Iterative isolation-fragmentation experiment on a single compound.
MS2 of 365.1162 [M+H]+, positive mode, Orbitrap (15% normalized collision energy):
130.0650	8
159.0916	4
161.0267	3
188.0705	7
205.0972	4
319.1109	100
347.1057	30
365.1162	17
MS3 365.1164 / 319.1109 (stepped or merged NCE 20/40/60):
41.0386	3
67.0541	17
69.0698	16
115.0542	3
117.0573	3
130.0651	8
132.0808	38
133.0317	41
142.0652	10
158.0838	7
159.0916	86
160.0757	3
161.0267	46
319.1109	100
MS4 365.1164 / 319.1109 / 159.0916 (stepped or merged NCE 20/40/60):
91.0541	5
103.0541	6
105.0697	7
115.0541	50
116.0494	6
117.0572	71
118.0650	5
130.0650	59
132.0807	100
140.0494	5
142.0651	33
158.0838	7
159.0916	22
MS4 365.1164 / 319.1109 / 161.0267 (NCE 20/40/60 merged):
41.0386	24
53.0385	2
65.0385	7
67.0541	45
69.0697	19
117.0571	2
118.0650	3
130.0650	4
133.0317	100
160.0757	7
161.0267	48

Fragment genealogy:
C17H21N2O5S+, minus CH2O2 gives C16H19N2O3S+, minus C6H8O3S gives C10H11N2+
C17H21N2O5S+, minus CH2O2 gives C16H19N2O3S+, minus C10H10N2 gives C6H9O3S+
FORMULA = C17H20N2O5S
SMILES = O=C(CC1CCS(=O)(=O)C1)NC(Cc1c[nH]c2ccccc12)C(=O)O
